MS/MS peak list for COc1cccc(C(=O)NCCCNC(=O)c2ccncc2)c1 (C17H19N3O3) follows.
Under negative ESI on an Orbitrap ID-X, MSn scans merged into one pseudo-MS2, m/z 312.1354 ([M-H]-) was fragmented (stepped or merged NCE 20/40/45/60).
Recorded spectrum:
mz	RelativeIntensity %	ion
312.1354	100	C17H18N3O3-
41.9982	37	CNO-
121.0407	6	C6H5N2O-
150.0561	6	C8H8NO2-
